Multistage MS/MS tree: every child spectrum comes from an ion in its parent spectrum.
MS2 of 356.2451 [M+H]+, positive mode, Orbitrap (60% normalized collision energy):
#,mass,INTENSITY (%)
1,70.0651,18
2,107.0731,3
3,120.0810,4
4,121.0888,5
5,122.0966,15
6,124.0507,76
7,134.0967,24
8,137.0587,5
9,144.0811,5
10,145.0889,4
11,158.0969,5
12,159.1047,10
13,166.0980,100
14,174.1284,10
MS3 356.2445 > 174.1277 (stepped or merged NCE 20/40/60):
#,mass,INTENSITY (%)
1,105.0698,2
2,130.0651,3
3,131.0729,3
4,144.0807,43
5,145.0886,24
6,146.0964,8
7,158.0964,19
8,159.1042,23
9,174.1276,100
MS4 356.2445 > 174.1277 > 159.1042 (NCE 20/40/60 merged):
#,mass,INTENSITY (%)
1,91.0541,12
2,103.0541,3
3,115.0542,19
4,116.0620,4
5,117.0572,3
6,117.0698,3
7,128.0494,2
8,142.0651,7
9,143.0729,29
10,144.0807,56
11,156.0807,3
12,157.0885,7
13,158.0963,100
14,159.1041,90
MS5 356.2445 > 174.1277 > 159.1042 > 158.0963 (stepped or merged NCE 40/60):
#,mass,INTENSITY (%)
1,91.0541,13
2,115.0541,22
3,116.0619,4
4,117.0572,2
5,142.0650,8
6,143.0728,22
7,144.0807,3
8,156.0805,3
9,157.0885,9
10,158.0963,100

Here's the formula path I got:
C20H30N5O+ -(C8H14N4O)-> C12H16N+ -(CH3)-> C11H13N+ -(H)-> C11H12N+
formula: C20H29N5O
smiles: CCCc1cc(NC(=O)N2Cc3ccccc3N(C)CC2CC)n(C)n1
